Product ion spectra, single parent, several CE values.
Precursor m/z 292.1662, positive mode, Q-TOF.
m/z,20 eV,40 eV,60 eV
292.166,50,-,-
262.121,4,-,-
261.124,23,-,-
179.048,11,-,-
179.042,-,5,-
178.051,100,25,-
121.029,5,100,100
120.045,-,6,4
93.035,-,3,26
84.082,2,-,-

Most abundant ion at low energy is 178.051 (C9H8NO3+); at high energy it is 121.029 (C7H5O2+).
Which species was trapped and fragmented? [M+H]+. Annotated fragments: 261.124 C14H17N2O3+; 178.051 C9H8NO3+; 121.029 C7H5O2+; 93.035 C6H5O+. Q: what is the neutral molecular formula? C15H21N3O3. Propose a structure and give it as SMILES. CNC1CCCN(C(=O)c2ccc(OCC(N)=O)cc2)C1.
